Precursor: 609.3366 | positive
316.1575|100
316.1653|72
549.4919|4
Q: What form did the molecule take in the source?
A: [2M+Na]+
Q: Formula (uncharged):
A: C15H23N3O3
Q: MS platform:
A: Bruker timsTOF Pro 2
Q: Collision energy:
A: 40 eV
Q: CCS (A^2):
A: 248.0
